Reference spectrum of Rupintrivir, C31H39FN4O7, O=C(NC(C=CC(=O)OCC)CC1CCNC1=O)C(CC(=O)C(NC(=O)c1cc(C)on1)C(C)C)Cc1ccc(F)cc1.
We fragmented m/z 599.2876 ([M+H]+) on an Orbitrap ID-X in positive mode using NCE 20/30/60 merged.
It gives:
**big peaks (> 30 %)** 109.0447, 164.0707, 181.0974, 209.1288, 210.1128, 219.1183, 227.1394, 345.1614
**mid-size peaks (5–30 %)** 121.0647, 135.0605, 136.0758, 177.0714
